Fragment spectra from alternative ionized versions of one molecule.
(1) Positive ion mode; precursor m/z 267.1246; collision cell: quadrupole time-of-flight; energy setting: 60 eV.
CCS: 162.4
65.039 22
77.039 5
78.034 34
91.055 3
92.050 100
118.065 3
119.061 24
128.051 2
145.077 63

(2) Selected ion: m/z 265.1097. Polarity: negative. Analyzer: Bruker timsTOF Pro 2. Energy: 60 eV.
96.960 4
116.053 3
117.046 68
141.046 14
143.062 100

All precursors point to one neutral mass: 266.1173 from 267.1246 as [M+H]+; 266.1170 from 265.1097 as [M-H]-.
FORMULA	C15H14N4O
FRAGMENTS	from the [M-H]- precursor, 143.062 C9H7N2-, 141.046 C9H5N2-, 117.046 C7H5N2-
NAME	N-[(1S)-1-(1H-1,3-benzodiazol-2-yl)ethyl]pyridine-2-carboxamide
SMILES	CC(NC(=O)c1ccccn1)c1nc2ccccc2[nH]1
